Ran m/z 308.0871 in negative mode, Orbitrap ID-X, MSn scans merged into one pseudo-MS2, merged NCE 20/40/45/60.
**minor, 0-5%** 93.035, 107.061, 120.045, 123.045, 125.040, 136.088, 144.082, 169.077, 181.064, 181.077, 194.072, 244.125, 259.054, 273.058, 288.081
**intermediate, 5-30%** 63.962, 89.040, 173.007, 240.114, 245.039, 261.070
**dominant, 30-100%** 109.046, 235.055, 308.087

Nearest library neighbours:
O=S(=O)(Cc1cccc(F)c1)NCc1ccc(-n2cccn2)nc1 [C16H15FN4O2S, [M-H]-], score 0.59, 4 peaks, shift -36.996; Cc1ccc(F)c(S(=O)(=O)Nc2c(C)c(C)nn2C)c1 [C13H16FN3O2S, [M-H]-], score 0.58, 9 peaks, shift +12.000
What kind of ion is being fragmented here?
[M-H]-
Deduce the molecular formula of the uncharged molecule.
C14H16FN3O2S
Proposed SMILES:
Cc1ccc(S(=O)(=O)Nc2c3c(nn2C)CCC3)c(F)c1
